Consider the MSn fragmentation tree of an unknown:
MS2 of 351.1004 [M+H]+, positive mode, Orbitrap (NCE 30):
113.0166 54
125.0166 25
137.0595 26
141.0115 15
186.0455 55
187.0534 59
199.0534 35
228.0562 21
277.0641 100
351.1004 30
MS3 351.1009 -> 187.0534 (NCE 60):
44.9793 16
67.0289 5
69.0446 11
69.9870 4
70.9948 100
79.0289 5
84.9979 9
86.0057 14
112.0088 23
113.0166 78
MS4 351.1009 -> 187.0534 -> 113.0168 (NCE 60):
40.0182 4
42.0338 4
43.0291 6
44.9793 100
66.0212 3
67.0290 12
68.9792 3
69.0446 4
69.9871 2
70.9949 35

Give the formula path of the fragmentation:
C16H19N2O5S+ -(C9H8O3)-> C7H11N2O2S+ -(C3H6O2)-> C4H5N2S+
Empirical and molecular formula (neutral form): C16H18N2O5S. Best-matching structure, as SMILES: CCOC(=O)Cc1csc(NC(=O)COc2ccc(OC)cc2)n1.
